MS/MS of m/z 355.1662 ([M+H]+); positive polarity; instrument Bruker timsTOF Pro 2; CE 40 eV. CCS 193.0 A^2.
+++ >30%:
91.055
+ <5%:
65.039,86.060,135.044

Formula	C20H22N2O4
Precursor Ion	C20H23N2O4+
Smiles	O=C(O)c1ccc(CNC(=O)C2CN(Cc3ccccc3)CCO2)cc1
